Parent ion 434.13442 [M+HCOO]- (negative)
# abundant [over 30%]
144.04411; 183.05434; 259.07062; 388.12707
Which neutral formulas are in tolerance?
C22H22ClF2NO (+1.1 ppm), C22H19N3O4 (-3.4 ppm), C22H25ClFNS (-4.7 ppm); 62 CHNOPSFCl formulas within 5 ppm
From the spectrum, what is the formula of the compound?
C22H19N3O4
Anyone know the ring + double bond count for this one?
15
Annotated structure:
COC(=O)C(Cc1c[nH]c2ccccc12)NC(=O)c1cc(=O)[nH]c2ccccc12
Instrument:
Orbitrap ID-X
CE:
NCE 15/20/60 merged
